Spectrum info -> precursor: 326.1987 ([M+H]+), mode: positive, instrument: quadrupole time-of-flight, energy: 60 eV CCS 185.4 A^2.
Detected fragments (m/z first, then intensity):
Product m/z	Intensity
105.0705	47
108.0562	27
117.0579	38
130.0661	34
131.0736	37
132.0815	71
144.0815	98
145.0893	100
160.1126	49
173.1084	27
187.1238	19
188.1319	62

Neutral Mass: 325.1903
Precursor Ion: C18H24N5O+
Fragments: 188.1319 C12H16N2+; 160.1126 C11H14N+; 145.0893 C10H11N+; 144.0815 C10H10N+; 132.0815 C9H10N+; 131.0736 C9H9N+; 117.0579 C8H7N+; 105.0705 C8H9+
Formula: C18H23N5O
Rdbe: 10
Groups: amide, tertiary amine, aniline nitrogen, benzene ring, piperazine
Smiles: Cc1ccc(C)c(N2CCN(CC(=O)Nc3cnccn3)CC2)c1
Name: 2-[4-(2,5-dimethylphenyl)piperazin-1-yl]-N-(pyrazin-2-yl)acetamide
